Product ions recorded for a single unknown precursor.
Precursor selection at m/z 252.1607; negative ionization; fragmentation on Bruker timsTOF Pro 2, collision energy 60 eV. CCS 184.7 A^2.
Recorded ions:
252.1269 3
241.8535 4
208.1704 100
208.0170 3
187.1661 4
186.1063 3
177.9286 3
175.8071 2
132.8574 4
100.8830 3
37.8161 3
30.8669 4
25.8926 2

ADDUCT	[M-H]-
NEUTRAL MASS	253.1678
FORMULA	C14H23NO3
RDBE	4
SMILES	O=C(O)C1CCCC(C(=O)NC2CCCCC2)C1
